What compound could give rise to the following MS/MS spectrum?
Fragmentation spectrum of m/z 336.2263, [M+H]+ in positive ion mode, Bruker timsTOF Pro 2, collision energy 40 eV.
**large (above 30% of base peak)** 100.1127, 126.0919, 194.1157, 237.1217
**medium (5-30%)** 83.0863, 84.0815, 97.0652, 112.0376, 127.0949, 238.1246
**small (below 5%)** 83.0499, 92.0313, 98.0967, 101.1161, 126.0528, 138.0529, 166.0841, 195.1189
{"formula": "C16H28F3N3O", "smiles": "CC1CCN(C(=O)NCCC2CCN(CC(F)(F)F)CC2)CC1"}
